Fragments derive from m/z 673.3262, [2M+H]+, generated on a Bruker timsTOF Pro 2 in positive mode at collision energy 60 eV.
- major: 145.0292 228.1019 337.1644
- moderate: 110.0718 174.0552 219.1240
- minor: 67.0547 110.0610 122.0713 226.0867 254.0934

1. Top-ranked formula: C19H20N4O2
2. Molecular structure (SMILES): o1c(C(=O)N2CCC(N(C)c3cccnn3)CC2)cc2ccccc12
3. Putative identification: N-[1-(1-benzofuran-2-carbonyl)piperidin-4-yl]-N-methylpyridazin-3-amine
